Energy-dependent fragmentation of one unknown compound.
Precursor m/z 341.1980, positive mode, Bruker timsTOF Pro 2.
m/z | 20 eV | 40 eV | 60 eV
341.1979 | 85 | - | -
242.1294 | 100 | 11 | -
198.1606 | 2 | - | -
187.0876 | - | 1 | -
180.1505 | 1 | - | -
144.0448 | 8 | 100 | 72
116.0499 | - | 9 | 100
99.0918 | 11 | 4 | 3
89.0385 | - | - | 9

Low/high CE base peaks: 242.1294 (C14H16N3O+) / 116.0499 (C8H6N+).
{"adduct": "[M+H]+", "fragments": "242.1294 C14H16N3O+; 144.0448 C9H6NO+; 116.0499 C8H6N+; 99.0918 C5H11N2+", "formula": "C19H24N4O2", "smiles": "O=C(CCN1CCN(C(=O)c2cccc3cc[nH]c23)CC1)NC1CC1", "name": "N-cyclopropyl-3-[4-(1H-indole-7-carbonyl)piperazin-1-yl]propanamide"}
